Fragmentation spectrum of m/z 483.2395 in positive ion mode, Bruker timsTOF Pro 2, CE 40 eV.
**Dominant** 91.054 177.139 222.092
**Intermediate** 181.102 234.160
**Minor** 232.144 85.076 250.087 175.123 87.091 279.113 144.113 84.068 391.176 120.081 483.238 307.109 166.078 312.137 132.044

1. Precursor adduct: [M+H]+
2. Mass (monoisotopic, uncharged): 482.2318
3. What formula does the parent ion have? C29H31N4O3+
4. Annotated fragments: 222.092 C15H12NO+; 177.139 C11H17N2+; 91.054 C7H7+
5. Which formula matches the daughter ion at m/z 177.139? C11H17N2+
6. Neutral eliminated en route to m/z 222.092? C14H19N3O2
7. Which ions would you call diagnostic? 91.054 = benzyl/tropylium
8. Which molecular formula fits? C29H30N4O3
9. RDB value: 17
10. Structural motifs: amide; lactam; tertiary amine; benzene ring; piperazine
11. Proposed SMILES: O=C(NCC(=O)N1CCN(Cc2ccccc2)CC1)C1c2ccccc2C(=O)N1Cc1ccccc1
